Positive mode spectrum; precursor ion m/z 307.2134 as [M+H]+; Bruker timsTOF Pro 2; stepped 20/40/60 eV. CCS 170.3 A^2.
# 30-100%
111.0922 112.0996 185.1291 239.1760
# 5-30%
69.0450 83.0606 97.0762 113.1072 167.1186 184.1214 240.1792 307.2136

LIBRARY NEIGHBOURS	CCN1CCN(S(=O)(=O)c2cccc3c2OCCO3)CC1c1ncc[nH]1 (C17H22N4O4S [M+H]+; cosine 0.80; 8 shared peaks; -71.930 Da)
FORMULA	C16H26N4O2
FRAGMENTS	239.1760 C13H23N2O2+, 185.1291 C9H17N2O2+, 184.1214 C9H16N2O2+, 112.0996 C6H12N2+, 111.0922 C6H11N2+
SMILES	CCN1CCN(C(=O)C(C)OCC2CC2)CC1c1ncc[nH]1
